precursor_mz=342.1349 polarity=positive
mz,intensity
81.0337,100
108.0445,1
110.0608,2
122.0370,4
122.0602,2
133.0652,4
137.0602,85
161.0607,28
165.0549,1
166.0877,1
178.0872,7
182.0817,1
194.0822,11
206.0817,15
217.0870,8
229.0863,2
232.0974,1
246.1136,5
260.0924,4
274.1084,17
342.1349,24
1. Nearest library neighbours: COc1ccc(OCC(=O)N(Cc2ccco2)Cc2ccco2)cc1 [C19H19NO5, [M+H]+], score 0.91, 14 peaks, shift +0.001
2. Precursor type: [M+H]+
3. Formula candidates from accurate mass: C16H20FNO6 (+0.5 ppm), C19H19NO5 (+3.8 ppm), C14H25F2NO2S2 (-5.4 ppm); 55 CHNOPSFCl formulas within 10 ppm
4. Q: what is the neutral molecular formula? C19H19NO5
5. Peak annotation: 274.1084 C15H16NO4+; 206.0817 C11H12NO3+; 161.0607 C10H9O2+; 137.0602 C8H9O2+; 81.0337 C5H5O+
6. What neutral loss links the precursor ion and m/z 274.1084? C4H4O
7. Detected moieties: amide; methoxy; benzene ring; furan
8. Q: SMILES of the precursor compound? COc1ccccc1OCC(=O)N(Cc1ccco1)Cc1ccco1
9. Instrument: Bruker timsTOF Pro 2
10. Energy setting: 20 eV
